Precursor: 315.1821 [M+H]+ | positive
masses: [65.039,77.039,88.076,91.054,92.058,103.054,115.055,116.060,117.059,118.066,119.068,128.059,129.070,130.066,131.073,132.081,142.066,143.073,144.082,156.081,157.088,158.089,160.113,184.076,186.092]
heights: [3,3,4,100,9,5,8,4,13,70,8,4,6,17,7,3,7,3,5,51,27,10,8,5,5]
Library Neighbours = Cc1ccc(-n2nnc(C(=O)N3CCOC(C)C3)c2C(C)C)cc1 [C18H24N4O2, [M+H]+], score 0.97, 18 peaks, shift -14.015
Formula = C17H22N4O2
Fragments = 91.054 C7H7+, 88.076 C4H10NO+, 77.039 C6H5+
Rdbe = 9
Smiles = Cc1ccc(-n2nnc(C(=O)N3CCOCC3)c2C(C)C)cc1
Instrument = Bruker timsTOF Pro 2
Collision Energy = 60 eV
Ccs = 176.7
